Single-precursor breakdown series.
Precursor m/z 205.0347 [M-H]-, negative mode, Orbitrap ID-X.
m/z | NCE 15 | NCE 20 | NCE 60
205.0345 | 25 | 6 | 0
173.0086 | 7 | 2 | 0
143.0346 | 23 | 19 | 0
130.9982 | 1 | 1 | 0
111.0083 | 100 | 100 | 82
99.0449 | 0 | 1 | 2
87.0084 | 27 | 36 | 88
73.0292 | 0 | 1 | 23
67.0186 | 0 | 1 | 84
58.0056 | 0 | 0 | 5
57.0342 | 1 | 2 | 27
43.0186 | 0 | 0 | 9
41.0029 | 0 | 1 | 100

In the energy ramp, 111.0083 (C5H3O3-) starts as the base peak and 41.0029 (C2HO-) ends as it.
- Molecular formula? C7H10O7
- Likely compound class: Tricarboxylic acids and derivatives
- Biosynthetic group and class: Fatty acids > Fatty Acids and Conjugates > Hydroxy fatty acids
- Please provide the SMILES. COC(=O)CC(O)(CC(=O)O)C(=O)O
- Taxonomic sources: Opuntia ficus-indica
